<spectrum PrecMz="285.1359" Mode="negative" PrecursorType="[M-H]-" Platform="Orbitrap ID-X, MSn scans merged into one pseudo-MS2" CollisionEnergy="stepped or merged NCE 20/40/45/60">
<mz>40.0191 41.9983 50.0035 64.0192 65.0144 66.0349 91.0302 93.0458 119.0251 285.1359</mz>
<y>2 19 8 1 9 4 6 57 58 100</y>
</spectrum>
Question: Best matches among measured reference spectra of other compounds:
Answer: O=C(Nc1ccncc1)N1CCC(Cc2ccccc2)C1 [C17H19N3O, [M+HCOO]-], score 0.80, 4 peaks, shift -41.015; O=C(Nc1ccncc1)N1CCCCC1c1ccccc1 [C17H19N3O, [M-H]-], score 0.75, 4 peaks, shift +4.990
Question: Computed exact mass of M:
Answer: 286.1430
Question: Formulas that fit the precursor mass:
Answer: C7H20ClFN8O (-0.3 ppm), C15H18N4O2 (+0.7 ppm), C15H26OS2 (+2.3 ppm), C9H24Cl2N6 (-2.7 ppm); 10 CHNOPSFCl formulas within 5 ppm
Question: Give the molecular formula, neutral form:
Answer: C15H18N4O2
Question: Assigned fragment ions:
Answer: 119.0251 C6H3N2O-, 93.0458 C5H5N2-, 91.0302 C5H3N2-, 66.0349 C4H4N-, 41.9983 CNO-
Question: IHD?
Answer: 9
Question: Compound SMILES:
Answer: Cn1cc(C(=O)Nc2ccncc2)c(C2CCOCC2)n1
Question: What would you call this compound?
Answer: 1-methyl-3-(oxan-4-yl)-N-(pyridin-4-yl)-1H-pyrazole-4-carboxamide
